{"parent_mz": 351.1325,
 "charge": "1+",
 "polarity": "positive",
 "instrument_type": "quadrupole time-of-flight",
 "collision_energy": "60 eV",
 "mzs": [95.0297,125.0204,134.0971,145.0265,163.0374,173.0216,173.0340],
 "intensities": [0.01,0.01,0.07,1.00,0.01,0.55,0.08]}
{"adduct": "[M+H]+", "formula": "C18H17F3N2O2", "smiles": "CN(C)C(=O)C(NC(=O)c1ccc(C(F)(F)F)cc1)c1ccccc1"}
